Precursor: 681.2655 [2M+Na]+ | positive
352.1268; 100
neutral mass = 329.1376
formula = C17H19N3O4
instrument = Bruker timsTOF Pro 2
collision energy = 40 eV
ccs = 249.9
